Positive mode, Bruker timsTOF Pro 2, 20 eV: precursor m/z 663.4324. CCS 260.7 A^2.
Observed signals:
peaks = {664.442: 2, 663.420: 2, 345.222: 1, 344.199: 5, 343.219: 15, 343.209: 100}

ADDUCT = [2M+Na]+
FORMULA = C17H28N4O2
